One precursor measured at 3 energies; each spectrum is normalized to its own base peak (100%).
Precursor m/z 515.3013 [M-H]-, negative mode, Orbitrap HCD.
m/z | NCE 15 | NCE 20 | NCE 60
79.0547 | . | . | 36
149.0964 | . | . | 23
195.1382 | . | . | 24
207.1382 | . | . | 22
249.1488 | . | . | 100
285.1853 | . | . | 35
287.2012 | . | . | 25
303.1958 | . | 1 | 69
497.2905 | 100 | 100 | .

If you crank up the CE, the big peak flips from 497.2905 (C30H41O6-) to 249.1488 (C15H21O3-).
1. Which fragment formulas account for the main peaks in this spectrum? 497.2905 C30H41O6-; 303.1958 C19H27O3-; 287.2012 C19H27O2-; 285.1853 C19H25O2-; 249.1488 C15H21O3-; 207.1382 C13H19O2-; 195.1382 C12H19O2-; 149.0964 C10H13O-
2. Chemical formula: C30H44O7
3. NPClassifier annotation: Terpenoids; Triterpenoids; Lanostane, Tirucallane and Euphane triterpenoids
4. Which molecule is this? Ganoderic acid B
5. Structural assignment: CC(CC(=O)CC(C)C1CC(=O)C2(C)C3=C(C(=O)CC12C)C1(C)CCC(O)C(C)(C)C1CC3O)C(=O)O
